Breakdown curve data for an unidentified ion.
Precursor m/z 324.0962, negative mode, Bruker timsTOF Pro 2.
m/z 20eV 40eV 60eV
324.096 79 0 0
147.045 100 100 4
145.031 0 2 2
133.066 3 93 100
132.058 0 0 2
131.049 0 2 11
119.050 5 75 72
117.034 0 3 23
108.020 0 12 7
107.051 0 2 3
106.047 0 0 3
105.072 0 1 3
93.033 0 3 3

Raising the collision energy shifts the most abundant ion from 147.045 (C9H7O2-) to 133.066 (C9H9O-).
{"adduct": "[M-H]-", "formula": "C15H14F3N3O2", "smiles": "O=C(Nc1cnn(CC(F)(F)F)c1)C1COc2ccccc2C1"}
